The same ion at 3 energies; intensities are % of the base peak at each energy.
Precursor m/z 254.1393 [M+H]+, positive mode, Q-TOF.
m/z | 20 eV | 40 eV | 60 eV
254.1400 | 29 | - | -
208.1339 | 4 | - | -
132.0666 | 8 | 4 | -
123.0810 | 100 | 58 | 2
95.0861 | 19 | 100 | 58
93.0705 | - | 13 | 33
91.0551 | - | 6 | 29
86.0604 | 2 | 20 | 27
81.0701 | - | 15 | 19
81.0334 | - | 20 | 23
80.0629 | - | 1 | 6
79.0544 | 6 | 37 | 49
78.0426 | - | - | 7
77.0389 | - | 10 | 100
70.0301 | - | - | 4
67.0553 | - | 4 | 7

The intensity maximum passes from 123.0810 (C8H11O+) at low energy to 77.0389 (C6H5+) at high energy.
formula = C13H19NO4
smiles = O=C(O)C1CN(C(=O)C2C3CCCCC32)CCO1
name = 4-{bicyclo[4.1.0]heptane-7-carbonyl}morpholine-2-carboxylic acid
